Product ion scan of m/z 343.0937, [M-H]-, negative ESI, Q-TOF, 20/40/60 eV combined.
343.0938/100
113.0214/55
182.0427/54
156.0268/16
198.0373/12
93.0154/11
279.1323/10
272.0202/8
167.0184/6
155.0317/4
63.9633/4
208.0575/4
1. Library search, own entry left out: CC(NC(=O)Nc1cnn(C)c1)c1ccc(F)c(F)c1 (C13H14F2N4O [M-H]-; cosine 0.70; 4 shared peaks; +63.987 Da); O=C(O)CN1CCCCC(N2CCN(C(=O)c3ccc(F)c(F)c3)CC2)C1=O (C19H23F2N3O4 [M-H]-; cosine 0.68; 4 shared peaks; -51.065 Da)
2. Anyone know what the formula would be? C15H18F2N2O3S
3. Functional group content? amide, sulfone, tertiary amine, benzene ring, pyrrolidine, aryl fluoride
4. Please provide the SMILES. O=C(NC1CS(=O)(=O)CC1N1CCCC1)c1ccc(F)c(F)c1
